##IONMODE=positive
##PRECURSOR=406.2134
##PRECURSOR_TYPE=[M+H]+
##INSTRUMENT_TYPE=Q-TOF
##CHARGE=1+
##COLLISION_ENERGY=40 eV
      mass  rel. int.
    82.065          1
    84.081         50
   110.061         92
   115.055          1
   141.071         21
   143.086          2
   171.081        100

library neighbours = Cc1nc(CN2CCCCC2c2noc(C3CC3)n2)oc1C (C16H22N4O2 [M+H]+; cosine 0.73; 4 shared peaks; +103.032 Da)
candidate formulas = C24H27N3O3 (+2.2 ppm), C14H25F6N7 (-3.6 ppm), C13H33ClFN7O2S (-6.9 ppm); 82 CHNOPSFCl formulas within 10 ppm
formula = C24H27N3O3
precursor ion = C24H28N3O3+
groups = methoxy; urea; benzene ring; pyridine; piperidine
smiles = c12ccccc1ccc(OC)c2CNC(=O)N1CCC(Oc2ccncc2C)CC1
